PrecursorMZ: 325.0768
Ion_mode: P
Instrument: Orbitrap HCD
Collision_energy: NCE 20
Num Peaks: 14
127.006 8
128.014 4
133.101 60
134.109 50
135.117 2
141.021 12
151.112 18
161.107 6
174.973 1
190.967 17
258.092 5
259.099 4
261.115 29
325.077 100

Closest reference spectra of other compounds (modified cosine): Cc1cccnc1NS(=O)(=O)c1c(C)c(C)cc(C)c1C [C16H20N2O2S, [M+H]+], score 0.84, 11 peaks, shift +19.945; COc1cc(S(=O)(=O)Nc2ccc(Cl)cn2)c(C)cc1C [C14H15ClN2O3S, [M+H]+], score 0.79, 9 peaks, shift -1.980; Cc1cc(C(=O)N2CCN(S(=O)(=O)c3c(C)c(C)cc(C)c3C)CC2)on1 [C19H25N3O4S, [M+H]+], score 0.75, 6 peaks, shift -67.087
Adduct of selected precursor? [M+H]+
What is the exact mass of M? 324.0699
Which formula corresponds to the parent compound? C15H17ClN2O2S
Which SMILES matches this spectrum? S(=O)(=O)(Nc1ccc(Cl)cn1)c1c(C)c(C)cc(C)c1C
